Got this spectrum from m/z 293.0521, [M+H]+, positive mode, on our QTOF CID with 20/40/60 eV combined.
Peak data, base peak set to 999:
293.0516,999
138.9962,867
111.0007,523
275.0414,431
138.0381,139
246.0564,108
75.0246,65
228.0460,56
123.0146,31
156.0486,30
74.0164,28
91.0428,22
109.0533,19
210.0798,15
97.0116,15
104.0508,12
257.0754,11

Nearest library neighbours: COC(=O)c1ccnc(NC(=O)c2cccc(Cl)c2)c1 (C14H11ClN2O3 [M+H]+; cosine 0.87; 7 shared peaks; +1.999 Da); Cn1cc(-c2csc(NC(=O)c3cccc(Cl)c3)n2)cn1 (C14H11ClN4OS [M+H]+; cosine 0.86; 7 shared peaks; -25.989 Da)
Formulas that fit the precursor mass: C11H8N4O6 (+1.5 ppm), C14H13ClN2OS (+3.8 ppm), C6H8F4N4O5 (+6.0 ppm), C9H5FN8O3 (-7.0 ppm), C6H14F2N4O3S2 (-9.3 ppm); 65 CHNOPSFCl formulas within 10 ppm
Which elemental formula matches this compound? C14H13ClN2OS
What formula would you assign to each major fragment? 275.0414 C14H12ClN2S+, 246.0564 C13H11ClN2O+, 138.0381 C7H8NS+
Annotation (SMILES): CSCc1ccnc(NC(=O)c2ccccc2Cl)c1
